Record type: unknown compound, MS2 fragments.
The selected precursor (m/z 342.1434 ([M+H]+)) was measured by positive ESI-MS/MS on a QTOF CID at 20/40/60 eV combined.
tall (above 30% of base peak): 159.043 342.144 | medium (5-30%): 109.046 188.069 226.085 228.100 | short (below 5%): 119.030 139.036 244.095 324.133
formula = C16H18F3N3O2
smiles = Cn1cc(OC2CN(Cc3cccc(C(F)(F)F)c3)CC2O)cn1
name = (3R,4R)-4-[(1-methyl-1H-pyrazol-4-yl)oxy]-1-{[3-(trifluoromethyl)phenyl]methyl}pyrrolidin-3-ol
